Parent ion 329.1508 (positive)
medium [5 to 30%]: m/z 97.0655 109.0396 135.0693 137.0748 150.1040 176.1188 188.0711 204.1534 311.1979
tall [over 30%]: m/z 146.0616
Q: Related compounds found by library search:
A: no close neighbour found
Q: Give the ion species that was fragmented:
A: [M+H-NH3]+
Q: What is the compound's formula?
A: C18H23N3O4
Q: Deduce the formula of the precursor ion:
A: C18H21N2O4+
Q: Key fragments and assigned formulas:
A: 188.0711 C11H10NO2+, 146.0616 C9H8NO+, 135.0693 C8H9NO+, 109.0396 C5H5N2O+, 97.0655 C6H9O+
Q: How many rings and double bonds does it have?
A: 9
Q: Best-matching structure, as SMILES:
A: COCC1(C(N)=O)CCCN1C(=O)c1ccc2c(c1)CCN2C(C)=O
Q: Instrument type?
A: Bruker timsTOF Pro 2
Q: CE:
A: 40 eV
Q: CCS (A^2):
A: 185.4
